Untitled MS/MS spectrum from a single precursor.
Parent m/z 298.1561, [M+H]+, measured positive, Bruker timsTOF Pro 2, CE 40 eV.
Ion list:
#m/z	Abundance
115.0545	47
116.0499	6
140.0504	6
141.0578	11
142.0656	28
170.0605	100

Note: [M+H]+ assumed; M = 298.1561 - 1.0073 = 297.1488 Da.
10 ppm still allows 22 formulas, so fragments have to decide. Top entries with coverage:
C8H21FN7O2P +3.3 ppm, 92%
C17H19N3O2 +3.7 ppm, 100%
C9H23N5O4S +5.9 ppm, 54%
C10H16FN9O +8.9 ppm, 97%
Looks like C17H19N3O2 is the answer: fragments fit, +3.7 ppm, RDBE 10.
My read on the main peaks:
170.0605 C11H8NO+, loss of C6H12N2O
142.0656 C10H8N+, loss of C7H12N2O2
141.0578 C10H7N+, loss of C7H13N2O2
140.0504 C10H6N+, loss of C7H14N2O2
116.0499 C8H6N+, loss of C9H14N2O2
115.0545 C9H7+, loss of C8H13N3O2
Annotation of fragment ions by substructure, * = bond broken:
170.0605 *C(=O)c1ccc(C2(C#N)CC2)cc1
142.0656 *c1ccc(C2(C#N)CC2)cc1
141.0578 *c1ccc(C2(C#N)CC2)cc1
140.0504 *c1ccc(C2(C#N)CC2)cc1
Record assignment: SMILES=CC1CN(C(=O)c2ccc(C3(C#N)CC3)cc2)CC1C(N)=O; formula=C17H19N3O2
